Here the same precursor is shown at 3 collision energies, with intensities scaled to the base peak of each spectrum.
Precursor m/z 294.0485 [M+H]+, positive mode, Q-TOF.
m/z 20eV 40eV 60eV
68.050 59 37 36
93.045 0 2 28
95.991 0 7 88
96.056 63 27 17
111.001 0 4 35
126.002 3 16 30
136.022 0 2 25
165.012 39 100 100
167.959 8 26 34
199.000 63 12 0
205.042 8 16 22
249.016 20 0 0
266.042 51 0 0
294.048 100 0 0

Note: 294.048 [C11H12N5OS2+] is the top peak at low CE, replaced by 165.012 [C7H5N2OS+] once the energy is high.
Question: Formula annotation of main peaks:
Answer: 199.000 C7H7N2OS2+, 165.012 C7H5N2OS+, 111.001 C4H3N2S+, 96.056 C4H6N3+
Question: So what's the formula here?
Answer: C11H11N5OS2
Question: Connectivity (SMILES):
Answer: Cn1c(SCCc2c[nH]nn2)nc2ccsc2c1=O
